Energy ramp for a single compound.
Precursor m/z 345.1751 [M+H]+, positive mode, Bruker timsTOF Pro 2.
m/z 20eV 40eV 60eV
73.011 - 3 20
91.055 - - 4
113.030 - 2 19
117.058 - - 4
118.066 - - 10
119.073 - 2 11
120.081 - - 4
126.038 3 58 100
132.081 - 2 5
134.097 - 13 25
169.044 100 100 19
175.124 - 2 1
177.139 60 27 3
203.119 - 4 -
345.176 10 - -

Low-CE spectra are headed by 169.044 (C7H9N2OS+); high-CE spectra are headed by 126.038 (C6H8NS+).
{"fragments": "177.139 C11H17N2+; 169.044 C7H9N2OS+; 134.097 C9H12N+; 126.038 C6H8NS+; 119.073 C8H9N+; 118.066 C8H8N+; 113.030 C5H7NS+", "formula": "C18H24N4OS", "smiles": "Cc1cnc(CCNC(=O)N2CCN(c3ccccc3C)CC2)s1"}
